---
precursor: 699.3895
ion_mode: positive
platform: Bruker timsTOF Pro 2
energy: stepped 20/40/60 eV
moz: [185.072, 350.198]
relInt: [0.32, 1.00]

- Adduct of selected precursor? [2M+H]+
- What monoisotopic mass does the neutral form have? 349.1903
- Neutral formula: C20H23N5O
- Fragmentation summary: 350.198 C20H24N5O+; 185.072 C11H9N2O+
- Substructure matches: amide, benzene ring, piperidine, pyrazole
- SMILES: Cc1cc(C(=O)N2CCC(c3c[nH]nc3C)CC2)ccc1-n1cccn1
